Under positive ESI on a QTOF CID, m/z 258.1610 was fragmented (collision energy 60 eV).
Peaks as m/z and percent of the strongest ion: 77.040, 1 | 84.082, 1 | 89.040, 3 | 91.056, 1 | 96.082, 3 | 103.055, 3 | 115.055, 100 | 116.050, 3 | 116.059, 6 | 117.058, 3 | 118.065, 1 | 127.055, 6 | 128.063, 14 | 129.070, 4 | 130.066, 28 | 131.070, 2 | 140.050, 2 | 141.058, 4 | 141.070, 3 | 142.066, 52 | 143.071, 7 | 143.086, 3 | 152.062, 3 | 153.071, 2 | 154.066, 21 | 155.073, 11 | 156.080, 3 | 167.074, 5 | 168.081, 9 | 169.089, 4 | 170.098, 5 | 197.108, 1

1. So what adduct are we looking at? [M+H]+
2. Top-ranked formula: C15H19N3O
3. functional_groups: amide; tertiary amine; benzene ring; indole; piperidine
4. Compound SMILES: c1[nH]c2ccccc2c1C1CCN(CC(N)=O)CC1
